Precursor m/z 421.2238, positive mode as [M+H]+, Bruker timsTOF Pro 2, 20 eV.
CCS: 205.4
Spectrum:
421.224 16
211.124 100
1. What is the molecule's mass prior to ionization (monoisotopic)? 420.2161
2. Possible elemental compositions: C24H28N4O3 (+0.9 ppm), C13H30F2N6O7 (+5.0 ppm), C16H29FN6O6 (+7.8 ppm), C16H35F3N4OS2 (-9.3 ppm); 104 CHNOPSFCl formulas within 10 ppm
3. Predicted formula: C24H28N4O3
4. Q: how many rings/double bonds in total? 13
5. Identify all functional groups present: amide; imide; benzene ring; pyrazole
6. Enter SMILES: O=C(CN1C(=O)C2CCCCC2C1=O)NC1CCCc2c1cnn2Cc1ccccc1
7. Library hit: N-(1-benzyl-4,5,6,7-tetrahydro-1H-indazol-4-yl)-2-(1,3-dioxo-octahydro-1H-isoindol-2-yl)acetamide
